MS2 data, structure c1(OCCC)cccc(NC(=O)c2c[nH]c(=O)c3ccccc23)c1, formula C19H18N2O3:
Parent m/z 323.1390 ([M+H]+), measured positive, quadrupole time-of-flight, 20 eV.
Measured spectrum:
323.139 100% = C19H19N2O3+, 172.040 78% = C10H6NO2+, 152.108 74% = C9H14NO+, 281.093 44% = C16H13N2O3+, 146.060 20% = C9H8NO+, 110.061 18% = C6H8NO+
